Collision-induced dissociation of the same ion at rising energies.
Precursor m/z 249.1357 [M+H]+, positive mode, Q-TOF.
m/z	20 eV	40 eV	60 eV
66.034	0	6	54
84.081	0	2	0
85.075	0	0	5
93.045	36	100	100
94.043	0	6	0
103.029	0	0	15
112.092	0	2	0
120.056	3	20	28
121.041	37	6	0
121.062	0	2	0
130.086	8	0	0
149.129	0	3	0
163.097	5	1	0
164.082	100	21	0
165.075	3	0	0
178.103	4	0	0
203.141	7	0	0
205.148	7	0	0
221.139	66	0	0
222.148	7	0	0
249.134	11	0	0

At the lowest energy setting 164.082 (C8H10N3O+) is the base peak; at the highest, 93.045 (C5H5N2+) is.
Determine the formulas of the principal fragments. 221.139 C11H17N4O+; 164.082 C8H10N3O+; 121.041 C6H5N2O+; 120.056 C6H6N3+; 103.029 C6H3N2+; 93.045 C5H5N2+; 66.034 C4H4N+. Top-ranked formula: C12H16N4O2. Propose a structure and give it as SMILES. CCC1C(=O)NCCN1C(=O)c1cccc(N)n1.
